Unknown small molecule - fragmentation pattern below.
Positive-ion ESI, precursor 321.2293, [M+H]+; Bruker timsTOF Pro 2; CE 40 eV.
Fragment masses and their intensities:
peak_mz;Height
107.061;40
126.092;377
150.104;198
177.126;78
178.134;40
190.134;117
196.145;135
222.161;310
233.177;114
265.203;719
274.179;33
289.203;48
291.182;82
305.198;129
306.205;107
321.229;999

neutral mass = 320.2212
formula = C17H28N4O2
smiles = CCC(=O)N1CCN(c2cc(COC)nc(C(C)(C)C)n2)CC1
name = 1-{4-[2-tert-butyl-6-(methoxymethyl)pyrimidin-4-yl]piperazin-1-yl}propan-1-one
